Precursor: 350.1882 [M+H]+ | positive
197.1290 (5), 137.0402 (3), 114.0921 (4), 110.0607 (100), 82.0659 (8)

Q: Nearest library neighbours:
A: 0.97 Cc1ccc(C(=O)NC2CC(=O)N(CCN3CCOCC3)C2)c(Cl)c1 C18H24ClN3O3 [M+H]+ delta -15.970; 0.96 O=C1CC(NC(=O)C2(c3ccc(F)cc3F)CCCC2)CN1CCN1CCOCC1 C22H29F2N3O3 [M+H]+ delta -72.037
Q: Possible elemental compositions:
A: C15H25F2N3O4 (-1.1 ppm), C18H24FN3O3 (+2.2 ppm), C14H23N9S (+3.5 ppm), C16H21F2N7 (-4.9 ppm); 39 CHNOPSFCl formulas within 10 ppm
Q: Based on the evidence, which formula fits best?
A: C18H24FN3O3
Q: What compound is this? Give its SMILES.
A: Cc1cc(C(=O)NC2CC(=O)N(CCN3CCOCC3)C2)ccc1F
Q: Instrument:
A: Bruker timsTOF Pro 2
Q: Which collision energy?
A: 40 eV
Q: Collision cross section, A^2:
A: 181.9
